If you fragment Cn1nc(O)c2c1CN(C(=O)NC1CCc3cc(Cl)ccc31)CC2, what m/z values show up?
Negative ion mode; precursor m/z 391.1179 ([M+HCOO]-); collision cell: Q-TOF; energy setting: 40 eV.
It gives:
108.0330 7
109.0403 9 C5H5N2O-
110.0487 3
123.0556 6 C6H7N2O-
124.0637 9
137.0588 24
149.0157 23 C9H6Cl-
152.0829 59 C7H10N3O-
164.0268 100 C9H7ClN-
192.0225 10 C10H7ClNO-
345.1132 7 C17H18ClN4O2-
